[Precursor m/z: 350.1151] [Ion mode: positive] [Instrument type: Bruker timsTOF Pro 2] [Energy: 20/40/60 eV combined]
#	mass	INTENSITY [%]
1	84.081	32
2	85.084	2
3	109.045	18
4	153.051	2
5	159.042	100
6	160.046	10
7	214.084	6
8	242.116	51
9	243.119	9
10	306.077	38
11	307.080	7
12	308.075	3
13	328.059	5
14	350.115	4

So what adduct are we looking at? [M+NH4]+. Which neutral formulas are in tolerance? C15H19F2O2PS (+0.4 ppm), C14H15F3N2O2S (+1.9 ppm), C19H12F4O (-3.5 ppm), C13H17FN2O5S (-8.9 ppm), C11H17Cl2F3N4 (+9.1 ppm); 91 CHNOPSFCl formulas within 10 ppm. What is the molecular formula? C14H15F3N2O2S. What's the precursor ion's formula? C14H19F3N3O2S+. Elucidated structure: CN(C1(C#N)CCC1)S(=O)(=O)Cc1ccccc1C(F)(F)F. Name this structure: N-(1-cyanocyclobutyl)-N-methyl-1-[2-(trifluoromethyl)phenyl]methanesulfonamide.
